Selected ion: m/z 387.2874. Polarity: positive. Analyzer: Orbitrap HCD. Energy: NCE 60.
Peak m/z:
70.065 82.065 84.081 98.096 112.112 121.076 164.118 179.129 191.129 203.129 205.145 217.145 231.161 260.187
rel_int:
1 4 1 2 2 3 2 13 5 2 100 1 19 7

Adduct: [M+H]+
Formula: C21H34N6O
Groups: amide; tertiary amine; aniline nitrogen; piperazine; pyrrolidine; pyrimidine
Smiles: N1(c2cc(N3CCN(CC(=O)N4CCCCCC4)CC3)nc(C)n2)CCCC1
Name: 1-(azepan-1-yl)-2-{4-[2-methyl-6-(pyrrolidin-1-yl)pyrimidin-4-yl]piperazin-1-yl}ethan-1-one
